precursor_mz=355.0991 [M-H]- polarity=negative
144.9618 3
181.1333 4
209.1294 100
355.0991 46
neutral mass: 356.1058
formula: C17H22Cl2N2O2
rdbe: 7
groups: amide; benzene ring; aryl chloride
smiles: c1ccc(C(=O)NC(C)C(=O)NC2CCCCCC2)c(Cl)c1Cl
name: N-cycloheptyl-2-[(2,3-dichlorophenyl)formamido]propanamide
instrument: Bruker timsTOF Pro 2
collision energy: 20 eV
ccs: 185.5
